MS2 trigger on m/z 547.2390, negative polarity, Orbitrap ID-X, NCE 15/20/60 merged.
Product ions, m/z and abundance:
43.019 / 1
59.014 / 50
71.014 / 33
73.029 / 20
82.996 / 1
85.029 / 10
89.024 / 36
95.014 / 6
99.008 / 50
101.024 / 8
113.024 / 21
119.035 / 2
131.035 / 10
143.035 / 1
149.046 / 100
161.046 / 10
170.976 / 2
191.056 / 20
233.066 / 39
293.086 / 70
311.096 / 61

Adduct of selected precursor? [M+HCOO]-
Monoisotopic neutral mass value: 502.2414
Precursor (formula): C25H39O13-
For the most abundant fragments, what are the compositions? 311.096 C11H19O10-, 293.086 C11H17O9-, 233.066 C9H13O7-, 149.046 C5H9O5-, 99.008 C4H3O3-, 89.024 C3H5O3-, 71.014 C3H3O2-, 59.014 C2H3O2-
Label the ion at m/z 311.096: C11H19O10-
Precursor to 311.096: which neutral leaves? C14H20O3
Diagnostic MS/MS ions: 113.024 = hexuronic-acid or hexose ring fragment, 59.014 = acetate or sugar cross-ring ion
So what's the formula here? C24H38O11
Rings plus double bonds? 6
Chemical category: Lipids and lipid-like molecules > Fatty Acyls > Fatty acyl glycosides
Pathway, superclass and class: Terpenoids / Apocarotenoids
Functional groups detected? ketone, alcohol, glycoside
Identify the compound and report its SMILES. C(O)C1OC(OC(C)C=CC2C(C)=CC(=O)CC2(C)C)C(OC2OCC(O)(CO)C2O)C(O)C1O
Identity: Salvionoside B
